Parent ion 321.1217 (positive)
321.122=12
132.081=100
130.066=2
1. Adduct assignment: [M+H]+
2. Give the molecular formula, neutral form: C17H15F3N2O
3. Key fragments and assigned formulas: 132.081 C9H10N+
4. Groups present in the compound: amide, secondary amine, benzene ring, trifluoromethyl
5. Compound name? N-[3-(trifluoromethyl)phenyl]-1,2,3,4-tetrahydroisoquinoline-3-carboxamide
6. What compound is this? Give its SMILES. O=C(Nc1cccc(C(F)(F)F)c1)C1Cc2ccccc2CN1
7. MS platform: Bruker timsTOF Pro 2
8. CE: 20 eV
9. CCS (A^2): 173.8
